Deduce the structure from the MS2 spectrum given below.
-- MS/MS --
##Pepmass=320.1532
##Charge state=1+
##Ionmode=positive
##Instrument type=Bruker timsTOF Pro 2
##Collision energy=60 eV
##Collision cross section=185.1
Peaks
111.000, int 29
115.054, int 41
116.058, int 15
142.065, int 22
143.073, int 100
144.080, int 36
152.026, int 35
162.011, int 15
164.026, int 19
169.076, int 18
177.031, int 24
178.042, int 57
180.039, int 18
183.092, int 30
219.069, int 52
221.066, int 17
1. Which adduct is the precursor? [M+H]+
2. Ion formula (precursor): C17H23ClN3O+
3. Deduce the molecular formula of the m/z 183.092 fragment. C12H11N2+
4. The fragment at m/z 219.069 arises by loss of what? C5H11NO
5. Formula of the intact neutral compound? C17H22ClN3O
6. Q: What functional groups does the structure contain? amide, benzene ring, pyrazole, aryl chloride
7. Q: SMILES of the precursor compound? Cc1nn(-c2ccc(Cl)cc2)c(C)c1CC(=O)NCC(C)C
